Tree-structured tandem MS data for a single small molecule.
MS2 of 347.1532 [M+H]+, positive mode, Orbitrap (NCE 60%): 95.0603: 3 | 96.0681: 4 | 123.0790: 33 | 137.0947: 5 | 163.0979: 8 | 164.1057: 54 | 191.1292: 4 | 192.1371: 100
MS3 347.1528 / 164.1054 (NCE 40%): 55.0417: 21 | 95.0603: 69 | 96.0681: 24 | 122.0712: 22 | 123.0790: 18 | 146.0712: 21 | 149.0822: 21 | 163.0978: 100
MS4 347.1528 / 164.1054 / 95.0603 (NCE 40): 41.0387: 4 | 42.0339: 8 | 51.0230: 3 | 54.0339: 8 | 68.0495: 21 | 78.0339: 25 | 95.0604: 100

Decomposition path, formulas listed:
C17H23N4O2S+, minus C9H11O2S gives C8H12N4+
- Give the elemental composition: C17H22N4O2S
- Suggested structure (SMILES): Cc1ccc(S(=O)(=O)Nc2c(C)nc(N3CCCC3)nc2C)cc1
